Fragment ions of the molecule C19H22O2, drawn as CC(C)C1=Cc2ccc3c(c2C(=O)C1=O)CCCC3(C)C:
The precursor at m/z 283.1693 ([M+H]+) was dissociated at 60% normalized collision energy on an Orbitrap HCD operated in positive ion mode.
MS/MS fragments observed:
INTENSE: 225.091 [C15H13O2+]	180.093 [C14H12+]	195.117 [C15H15+]	207.080 [C15H11O+]	208.088 [C15H12O+]	179.085 [C14H11+]	153.069 [C12H9+]	165.070 [C13H9+]
